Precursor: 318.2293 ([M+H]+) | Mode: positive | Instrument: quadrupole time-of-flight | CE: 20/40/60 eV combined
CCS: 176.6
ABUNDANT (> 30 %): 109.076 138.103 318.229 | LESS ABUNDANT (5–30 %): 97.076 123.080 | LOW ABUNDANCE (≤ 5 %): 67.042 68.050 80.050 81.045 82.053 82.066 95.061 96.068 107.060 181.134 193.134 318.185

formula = C17H27N5O
smiles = CCn1nccc1C1OCCCC1CNCCc1cn(C)cn1
name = {[(2R,3S)-2-(1-ethyl-1H-pyrazol-5-yl)oxan-3-yl]methyl}[2-(1-methyl-1H-imidazol-4-yl)ethyl]amine
